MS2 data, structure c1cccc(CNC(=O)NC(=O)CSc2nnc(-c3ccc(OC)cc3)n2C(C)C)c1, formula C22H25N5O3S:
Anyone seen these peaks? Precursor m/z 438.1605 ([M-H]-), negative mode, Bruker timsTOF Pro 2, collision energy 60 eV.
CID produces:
strong (>30%): 233.064 206.039 [C9H8N3OS-] 191.017 162.002 118.030
medium (5-30%): 248.087 [C12H14N3OS-] 216.114 205.032 189.079 174.054
weak (<5%): 177.025 [C7H5N4S-] 131.062 [C8H7N2-]
